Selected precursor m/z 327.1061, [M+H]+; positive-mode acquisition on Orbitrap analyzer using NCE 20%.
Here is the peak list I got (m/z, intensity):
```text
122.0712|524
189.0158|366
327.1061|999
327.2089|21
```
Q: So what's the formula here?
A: C14H13F3N4O2
Q: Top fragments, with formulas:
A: 189.0158 C8H4F3O2+, 122.0712 C6H8N3+
Q: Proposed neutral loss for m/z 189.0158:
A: C6H10N4
Q: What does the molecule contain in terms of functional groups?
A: amide, benzene ring, trifluoromethyl
Q: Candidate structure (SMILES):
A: O=C(NC1CCCn2ncnc21)c1ccccc1OC(F)(F)F
